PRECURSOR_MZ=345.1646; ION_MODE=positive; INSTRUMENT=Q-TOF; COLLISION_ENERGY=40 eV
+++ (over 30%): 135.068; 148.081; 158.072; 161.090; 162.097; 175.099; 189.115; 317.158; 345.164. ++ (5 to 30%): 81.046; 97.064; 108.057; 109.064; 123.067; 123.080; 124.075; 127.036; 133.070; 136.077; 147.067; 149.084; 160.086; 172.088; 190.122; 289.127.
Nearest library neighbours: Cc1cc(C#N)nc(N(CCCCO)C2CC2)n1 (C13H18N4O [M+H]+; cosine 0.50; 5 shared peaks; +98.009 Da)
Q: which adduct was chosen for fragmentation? [M+H]+
Mass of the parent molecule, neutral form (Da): 344.1561
Best-fit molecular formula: C17H18F2N6
Propose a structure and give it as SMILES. C1CC(Cc2cc(F)cc(F)c2)CCN1c1ncnc2c1nnn2C
